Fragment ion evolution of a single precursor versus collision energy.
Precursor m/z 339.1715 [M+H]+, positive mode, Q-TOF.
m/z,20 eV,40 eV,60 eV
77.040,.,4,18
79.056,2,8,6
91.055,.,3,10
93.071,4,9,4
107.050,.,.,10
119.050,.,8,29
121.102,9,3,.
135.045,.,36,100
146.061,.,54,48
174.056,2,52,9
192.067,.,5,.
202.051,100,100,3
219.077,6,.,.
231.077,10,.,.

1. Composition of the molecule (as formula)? C20H22N2O3
2. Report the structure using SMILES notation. COc1ccc(-c2ocnc2C(=O)N2CC3(CCC3)C2C2CC2)cc1
